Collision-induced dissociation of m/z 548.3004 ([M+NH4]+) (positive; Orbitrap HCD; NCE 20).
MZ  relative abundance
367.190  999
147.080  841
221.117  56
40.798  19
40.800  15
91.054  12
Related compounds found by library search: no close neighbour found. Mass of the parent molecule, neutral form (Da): 530.2668. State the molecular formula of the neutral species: C33H38O6. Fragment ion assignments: 367.190 C23H27O4+, 221.117 C13H17O3+, 147.080 C10H11O+. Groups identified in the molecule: ester; benzene ring. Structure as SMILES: O=C(CCCc1ccccc1)OCC(COC(=O)CCCc1ccccc1)OC(=O)CCCc1ccccc1. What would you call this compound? Glycerol phenylbutyrate.
